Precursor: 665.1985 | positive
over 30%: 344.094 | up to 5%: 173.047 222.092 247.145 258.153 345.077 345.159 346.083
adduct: [2M+Na]+
formula: C16H19NO4S
precursor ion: C32H38N2NaO8S2+
rdbe: 8
groups: methoxy, sulfonamide, benzene ring, pyrrolidine, furan
smiles: COc1ccccc1C1CCCN1S(=O)(=O)c1ccc(C)o1
instrument: Bruker timsTOF Pro 2
collision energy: 60 eV
ccs: 235.8
